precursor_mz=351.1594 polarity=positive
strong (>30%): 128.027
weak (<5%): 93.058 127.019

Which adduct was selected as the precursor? [M+H]+. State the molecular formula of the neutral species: C17H23ClN4O2. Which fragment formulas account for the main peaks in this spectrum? 128.027 C6H7ClN+. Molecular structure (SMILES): CCn1ccnc1C1OCCC1C(=O)N(C)Cc1cc(Cl)cn1C. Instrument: Bruker timsTOF Pro 2. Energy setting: 40 eV. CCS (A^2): 176.5.
